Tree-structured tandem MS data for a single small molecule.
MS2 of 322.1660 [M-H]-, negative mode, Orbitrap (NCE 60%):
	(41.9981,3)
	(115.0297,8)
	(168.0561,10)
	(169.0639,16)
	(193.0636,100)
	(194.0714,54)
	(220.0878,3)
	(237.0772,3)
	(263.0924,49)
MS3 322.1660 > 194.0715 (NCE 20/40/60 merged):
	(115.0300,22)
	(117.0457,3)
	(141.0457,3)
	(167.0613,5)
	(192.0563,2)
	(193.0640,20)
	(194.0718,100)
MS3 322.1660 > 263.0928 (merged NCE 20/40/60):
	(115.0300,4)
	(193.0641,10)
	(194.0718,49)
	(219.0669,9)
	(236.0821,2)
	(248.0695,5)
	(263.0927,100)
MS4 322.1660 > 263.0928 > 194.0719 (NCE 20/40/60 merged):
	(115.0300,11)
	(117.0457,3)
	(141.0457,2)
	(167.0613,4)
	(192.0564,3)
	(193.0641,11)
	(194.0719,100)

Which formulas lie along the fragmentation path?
C18H20N5O- -(C6H12N2O)-> C12H8N3-
C18H20N5O- -(C3H9N)-> C15H11N4O- -(C3H3NO)-> C12H8N3-
1. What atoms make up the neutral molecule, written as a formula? C18H21N5O
2. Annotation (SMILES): CC(CN(C)C)NC(=O)c1cccc2[nH]c(-c3ccncc3)nc12
